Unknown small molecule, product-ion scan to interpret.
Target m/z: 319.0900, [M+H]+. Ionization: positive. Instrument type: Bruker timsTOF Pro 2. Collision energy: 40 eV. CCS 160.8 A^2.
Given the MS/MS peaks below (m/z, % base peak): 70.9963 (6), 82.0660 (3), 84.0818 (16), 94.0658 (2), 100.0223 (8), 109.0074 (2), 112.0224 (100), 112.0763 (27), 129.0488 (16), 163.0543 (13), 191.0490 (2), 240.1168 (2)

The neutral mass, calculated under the [M+H]+ assumption, is 319.0900 - 1.0073 = 318.0827 Da.
74 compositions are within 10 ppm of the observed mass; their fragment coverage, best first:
C11H18N4O3S2 +2.2 ppm, 100%
C16H15FN2O2S -3.5 ppm, 100%
C9H20FN2O5PS +4.0 ppm, 100%
C19H14N2OS +0.1 ppm, 99%
C7H17F2N6O2PS -3.8 ppm, 99%
Candidate C11H18N4O3S2 preferred (+2.2 ppm, RDBE 5); candidates such as C16H15FN2O2S achieve the same coverage only with more heteroatom kinds.
MS2 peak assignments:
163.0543 C5H11N2O2S+, loss of C6H8N2OS
129.0488 C5H9N2S+, loss of C6H10N2O3S
112.0763 C6H10NO+, loss of C5H9N3O2S2
112.0224 C5H6NS+, loss of C6H13N3O3S
100.0223 C4H6NS+, loss of C7H13N3O3S
84.0818 C5H10N+, loss of C6H9N3O3S2; tetrahydropyridinium (piperidine type)
Spectrum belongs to N-[(2-methyl-1,3-thiazol-5-yl)methyl]-1-sulfamoylpiperidine-4-carboxamide (C11H18N4O3S2); structure given as Cc1ncc(CNC(=O)C2CCN(S(N)(=O)=O)CC2)s1.
